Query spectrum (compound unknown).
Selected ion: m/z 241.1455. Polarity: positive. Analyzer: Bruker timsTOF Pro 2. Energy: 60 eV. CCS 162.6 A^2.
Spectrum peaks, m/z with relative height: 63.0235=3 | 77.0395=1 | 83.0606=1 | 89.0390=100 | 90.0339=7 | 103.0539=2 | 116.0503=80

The [M+H]+ assignment implies a neutral mass of 241.1455 - 1.0073 = 240.1382 Da.
There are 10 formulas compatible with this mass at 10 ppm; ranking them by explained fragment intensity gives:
C11H17FN4O -1.7 ppm, 100%
C14H16N4 +3.0 ppm, 100%
C13H21ClN2 -4.6 ppm, 3%
C13H20O4 +8.6 ppm, 2%
Result: C14H16N4 (+3.0 ppm, RDBE 9). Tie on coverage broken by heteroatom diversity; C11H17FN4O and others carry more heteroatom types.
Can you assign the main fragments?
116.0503 C8H6N+, loss of C6H11N3
90.0339 C6H4N+, loss of C8H13N3
89.0390 C7H5+, loss of C7H12N4
Rough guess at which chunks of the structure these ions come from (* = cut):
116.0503 *Cc1ccc(C#N)cc1
89.0390 *Cc1ccc(*)cc1
Top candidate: 4-({[2-(4-methyl-1H-pyrazol-1-yl)ethyl]amino}methyl)benzonitrile, C14H16N4, SMILES Cc1cnn(CCNCc2ccc(C#N)cc2)c1
